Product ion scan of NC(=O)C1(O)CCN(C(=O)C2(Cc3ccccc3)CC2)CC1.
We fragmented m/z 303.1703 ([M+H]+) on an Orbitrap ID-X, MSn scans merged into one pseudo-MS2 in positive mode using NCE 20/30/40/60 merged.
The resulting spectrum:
strong (>30%): 91.0540 [C7H7+] 131.0855 [C10H11+] 159.0806 [C11H11O+]
medium (5-30%): 65.0385 [C5H5+] 103.0540 [C8H7+] 110.0600 [C6H8NO+] 116.0619 [C9H8+] 117.0698 [C9H9+] 127.0867 [C6H11N2O+] 129.0697 [C10H9+] 303.1710 [C17H23N2O3+]
weak (<5%): 98.0600 [C5H8NO+] 115.0541 [C9H7+] 145.0974 [C6H13N2O2+]
